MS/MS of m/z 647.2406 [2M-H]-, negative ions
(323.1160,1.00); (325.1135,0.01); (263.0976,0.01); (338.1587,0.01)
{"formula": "C16H21ClN2O3", "fragments": "323.1160 C16H20ClN2O3-", "instrument": "Bruker timsTOF Pro 2", "collision_energy": "40 eV", "ccs": "245.6"}
